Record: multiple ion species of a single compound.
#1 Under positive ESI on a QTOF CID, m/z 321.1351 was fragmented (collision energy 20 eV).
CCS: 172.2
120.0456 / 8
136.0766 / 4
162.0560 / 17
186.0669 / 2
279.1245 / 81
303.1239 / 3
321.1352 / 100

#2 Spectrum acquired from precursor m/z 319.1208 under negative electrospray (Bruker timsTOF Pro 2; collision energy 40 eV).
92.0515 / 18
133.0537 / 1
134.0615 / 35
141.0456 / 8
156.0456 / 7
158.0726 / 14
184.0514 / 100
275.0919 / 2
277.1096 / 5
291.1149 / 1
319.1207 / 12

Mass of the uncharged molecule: 320.1278 from 321.1351 as [M+H]+, 320.1281 from 319.1208 as [M-H]-.
formula: C18H16N4O2
fragments: from the [M+H]+ precursor, 303.1239 C18H15N4O+, 279.1245 C16H15N4O+, 162.0560 C9H8NO2+, 136.0766 C8H10NO+, 120.0456 C7H6NO+
smiles: CC(=O)Nc1ccc(C(=O)Nc2ccc(-c3cc[nH]n3)cc2)cc1
